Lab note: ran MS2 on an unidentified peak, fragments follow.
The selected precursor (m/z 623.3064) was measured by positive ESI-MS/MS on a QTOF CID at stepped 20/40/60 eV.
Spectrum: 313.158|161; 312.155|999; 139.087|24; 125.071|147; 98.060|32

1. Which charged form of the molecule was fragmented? [2M+H]+
2. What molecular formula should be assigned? C14H21N3O5
3. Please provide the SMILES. C1OCCN(C(=O)COc2c(C)nn(C)c2C)C1CC(=O)O
